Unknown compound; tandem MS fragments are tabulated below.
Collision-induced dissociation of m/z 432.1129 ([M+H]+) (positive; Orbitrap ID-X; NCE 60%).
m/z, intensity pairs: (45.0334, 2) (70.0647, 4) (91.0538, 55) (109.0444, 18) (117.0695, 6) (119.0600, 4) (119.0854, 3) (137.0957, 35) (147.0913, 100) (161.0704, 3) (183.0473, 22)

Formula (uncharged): C21H22ClN3O3S. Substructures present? sulfonamide, benzene ring, pyrrolidine, aryl chloride. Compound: 3-(4-CHLOROPHENYL)-5-[1-(4-PROPYLBENZENESULFONYL)PYRROLIDIN-2-YL]-1,2,4-OXADIAZOLE. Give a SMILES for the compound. CCCc1ccc(S(=O)(=O)N2CCCC2c2nc(-c3ccc(Cl)cc3)no2)cc1.
